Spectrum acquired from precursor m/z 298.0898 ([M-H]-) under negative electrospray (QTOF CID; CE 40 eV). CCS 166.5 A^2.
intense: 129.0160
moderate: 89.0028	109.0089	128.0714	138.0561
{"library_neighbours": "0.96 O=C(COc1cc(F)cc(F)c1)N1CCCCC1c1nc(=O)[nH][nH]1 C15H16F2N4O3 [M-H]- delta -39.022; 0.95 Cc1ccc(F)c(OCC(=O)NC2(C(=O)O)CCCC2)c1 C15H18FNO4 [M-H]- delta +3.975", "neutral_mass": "299.0969", "formula": "C14H15F2NO4", "fragments": "138.0561 C7H8NO2-; 129.0160 C6H3F2O-; 128.0714 C6H10NO2-; 109.0089 C6H2FO-; 89.0028 C6HO-", "groups": "carboxylic acid, amide, benzene ring, aryl fluoride", "smiles": "O(CC(=O)NC1(C(=O)O)CCCC1)c1ccc(F)cc1F"}
